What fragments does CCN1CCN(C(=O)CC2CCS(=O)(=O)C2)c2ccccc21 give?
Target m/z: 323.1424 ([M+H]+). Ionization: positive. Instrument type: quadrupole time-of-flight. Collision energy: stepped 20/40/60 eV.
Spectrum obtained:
+++ >30%: 133.032; 134.084; 147.092; 161.027; 162.115; 163.123; 323.143
++ 5-30%: 119.061; 132.069; 133.076; 146.084; 161.107; 229.134
+ <5%: 67.054; 69.070; 106.065
CCS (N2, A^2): 167.9
